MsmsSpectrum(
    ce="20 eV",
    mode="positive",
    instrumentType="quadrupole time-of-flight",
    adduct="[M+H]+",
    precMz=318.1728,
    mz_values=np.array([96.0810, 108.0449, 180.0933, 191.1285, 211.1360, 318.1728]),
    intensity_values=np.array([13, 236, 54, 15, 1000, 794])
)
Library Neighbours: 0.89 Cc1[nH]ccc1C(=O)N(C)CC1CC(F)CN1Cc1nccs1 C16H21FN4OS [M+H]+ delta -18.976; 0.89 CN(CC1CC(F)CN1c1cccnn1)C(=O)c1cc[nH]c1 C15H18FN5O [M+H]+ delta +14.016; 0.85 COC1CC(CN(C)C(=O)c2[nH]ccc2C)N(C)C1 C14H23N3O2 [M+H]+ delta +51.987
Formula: C16H20FN5O
Fragments: 211.1360 C10H16FN4+, 180.0933 C9H11FN3+, 108.0449 C6H6NO+
Groups: amide; pyrrolidine; pyrimidine
Smiles: Cc1[nH]ccc1C(=O)N(C)CC1CC(F)CN1c1ccncn1
Name: N-{[(2S,4S)-4-fluoro-1-(pyrimidin-4-yl)pyrrolidin-2-yl]methyl}-N,2-dimethyl-1H-pyrrole-3-carboxamide
